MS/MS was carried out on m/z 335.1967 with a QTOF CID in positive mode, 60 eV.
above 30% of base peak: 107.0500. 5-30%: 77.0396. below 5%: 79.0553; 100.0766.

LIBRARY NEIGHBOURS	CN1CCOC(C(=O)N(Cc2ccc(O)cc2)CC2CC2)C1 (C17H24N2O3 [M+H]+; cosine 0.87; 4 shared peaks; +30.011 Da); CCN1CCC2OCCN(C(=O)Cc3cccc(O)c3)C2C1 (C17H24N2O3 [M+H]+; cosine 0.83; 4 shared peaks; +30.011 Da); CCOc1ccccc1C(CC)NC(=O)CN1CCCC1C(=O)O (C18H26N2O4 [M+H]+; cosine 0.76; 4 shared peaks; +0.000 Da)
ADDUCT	[M+H]+
CANDIDATE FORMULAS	C18H26N2O4 (+0.5 ppm), C11H26N8O2S (-1.6 ppm), C13H27ClN6O2 (+3.1 ppm); 28 CHNOPSFCl formulas within 10 ppm
FORMULA	C18H26N2O4
DIAGNOSTIC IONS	107.0500 = hydroxybenzyl; 77.0396 = phenyl
GROUPS	amide, alcohol, benzene ring, piperidine
SMILES	CC(=O)N1CCCC(O)(C(=O)NCc2ccc(OC(C)C)cc2)C1
